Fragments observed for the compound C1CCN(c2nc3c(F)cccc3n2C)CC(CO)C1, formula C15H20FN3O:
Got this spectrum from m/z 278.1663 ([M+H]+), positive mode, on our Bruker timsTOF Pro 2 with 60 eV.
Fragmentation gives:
"peak_mz","height","Ion"
"117.0450","33.8","C7H5N2+"
"122.0402","14.3",""
"136.0434","27.9","C7H5FN2+"
"137.0512","68.6","C7H6FN2+"
"149.0511","75.2","C8H6FN2+"
"150.0586","79.7","C8H7FN2+"
"151.0568","100.0",""
"164.0622","53.8","C8H7FN3+"
"165.0697","15.5",""
"166.0774","37.2","C8H9FN3+"
"176.0625","23.8","C9H7FN3+"
"177.0795","22.7",""
"178.0778","62.8","C9H9FN3+"
"188.0625","16.8","C10H7FN3+"
"189.0716","14.7",""
"190.0780","16.2","C10H9FN3+"
